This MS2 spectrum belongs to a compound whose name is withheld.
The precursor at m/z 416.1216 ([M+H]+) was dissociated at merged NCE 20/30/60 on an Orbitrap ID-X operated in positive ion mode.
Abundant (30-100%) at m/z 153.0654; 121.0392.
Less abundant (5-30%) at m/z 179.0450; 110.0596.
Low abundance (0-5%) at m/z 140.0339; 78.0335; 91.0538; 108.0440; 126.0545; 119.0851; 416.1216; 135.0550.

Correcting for [M+H]+, the parent compound comes out at 416.1216 - 1.0073 = 415.1143 Da.
Within 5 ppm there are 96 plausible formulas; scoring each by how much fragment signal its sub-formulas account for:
C21H16F3N3O3 -0.1 ppm, 100%
C16H22N3O8P -0.3 ppm, 100%
C19H13N9O3 +0.5 ppm, 100%
C17H22ClN3O7 -0.7 ppm, 100%
Tied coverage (C21H16F3N3O3 / C19H13N9O3). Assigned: C21H16F3N3O3 | -0.1 ppm | RDBE 14
Main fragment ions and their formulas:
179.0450 C8H7N2O3+, loss of C13H10F3N
153.0654 C7H9N2O2+, loss of C14H8F3NO
121.0392 C6H5N2O+, loss of C15H12F3NO2
110.0596 C6H8NO+, loss of C15H9F3N2O2
78.0335 C5H4N+, loss of C16H13F3N2O3
Best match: S1P1 Agonist III (C21H16F3N3O3), SMILES COc1ccncc1C(=O)NC(=O)Nc1ccc(-c2ccccc2)c(C(F)(F)F)c1
